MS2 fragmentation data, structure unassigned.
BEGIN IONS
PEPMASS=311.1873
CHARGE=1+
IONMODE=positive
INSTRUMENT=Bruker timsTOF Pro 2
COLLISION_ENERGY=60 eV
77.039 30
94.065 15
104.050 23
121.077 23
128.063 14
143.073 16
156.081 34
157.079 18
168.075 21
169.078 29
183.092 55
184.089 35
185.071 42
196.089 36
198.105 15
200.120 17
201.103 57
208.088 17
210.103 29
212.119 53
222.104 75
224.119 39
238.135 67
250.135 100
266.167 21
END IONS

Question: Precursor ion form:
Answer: [M+H]+
Question: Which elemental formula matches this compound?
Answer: C18H22N4O
Question: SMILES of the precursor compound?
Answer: CCc1cc(N2CCCC(C(N)=O)C2)nnc1-c1ccccc1
Question: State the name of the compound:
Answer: 1-(5-ethyl-6-phenylpyridazin-3-yl)piperidine-3-carboxamide
